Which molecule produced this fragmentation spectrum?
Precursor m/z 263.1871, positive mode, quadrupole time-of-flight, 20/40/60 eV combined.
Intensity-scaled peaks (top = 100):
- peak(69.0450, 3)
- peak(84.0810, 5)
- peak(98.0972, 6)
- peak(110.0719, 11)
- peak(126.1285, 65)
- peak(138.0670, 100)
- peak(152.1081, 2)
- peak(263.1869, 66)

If [M+H]+ is correct, the neutral compound is 263.1871 - 1.0073 = 262.1798 Da.
7 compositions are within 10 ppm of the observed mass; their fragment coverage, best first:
C14H22N4O +1.8 ppm, 100%
C12H27N2O2P -4.5 ppm, 99%
C13H27ClN2O -5.2 ppm, 91%
The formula C14H22N4O best accounts for the observed fragments, at +1.8 ppm and RDBE 6.
Taking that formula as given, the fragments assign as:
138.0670 C6H8N3O+, loss of C8H15N
126.1285 C8H16N+, loss of C6H7N3O
110.0719 C5H8N3+, loss of C9H15NO
98.0972 C6H12N+, loss of C8H11N3O
84.0810 C5H10N+, loss of C9H13N3O; tetrahydropyridinium (piperidine type)
69.0450 C3H5N2+, loss of C11H18N2O
Structural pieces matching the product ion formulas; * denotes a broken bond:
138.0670 *C(=O)Nc1cc(C)n(C)n1
126.1285 *N1CCC2(CCC2)CC1
110.0719 *Nc1cc(C)n(C)n1
Which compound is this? N-(1,5-dimethyl-1H-pyrazol-3-yl)-7-azaspiro[3.5]nonane-7-carboxamide, C14H22N4O, SMILES Cc1cc(NC(=O)N2CCC3(CCC3)CC2)nn1C.
